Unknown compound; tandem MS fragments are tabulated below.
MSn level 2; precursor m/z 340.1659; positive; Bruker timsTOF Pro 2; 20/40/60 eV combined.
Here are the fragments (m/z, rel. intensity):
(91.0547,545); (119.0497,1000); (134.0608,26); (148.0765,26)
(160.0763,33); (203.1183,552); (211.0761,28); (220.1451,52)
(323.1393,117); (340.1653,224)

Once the [M+H]+ adduct is accounted for, M = 340.1659 - 1.0073 = 339.1586 Da.
Taking C19H21N3O3 from the 45 candidates at 10 ppm (+1.0 ppm error, RDBE 11).
Candidate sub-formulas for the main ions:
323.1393 C19H19N2O3+, loss of ammonia (H3N)
203.1183 C12H15N2O+, loss of C7H7NO2
160.0763 C10H10NO+, loss of C9H12N2O2
119.0497 C8H7O+, loss of C11H15N3O2
91.0547 C7H7+, loss of C12H15N3O3; benzyl/tropylium
Here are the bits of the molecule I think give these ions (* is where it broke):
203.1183 *Cc1cccc(C(=O)N2CCC(N)C2)c1
119.0497 *Cc1cccc(C(*)=O)c1
91.0547 *Cc1cccc(*)c1
ID: NC(=O)c1ccccc1OCc1cccc(C(=O)N2CCC(N)C2)c1  FORMULA: C19H21N3O3
